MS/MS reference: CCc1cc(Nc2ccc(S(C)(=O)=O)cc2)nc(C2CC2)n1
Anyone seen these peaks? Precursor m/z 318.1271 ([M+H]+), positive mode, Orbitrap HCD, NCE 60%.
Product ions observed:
#mz	rel. int.
239.1415	100
238.1337	19
172.0990	8
224.1185	6
318.1267	5
271.1311	5
68.0490	4
117.0567	3
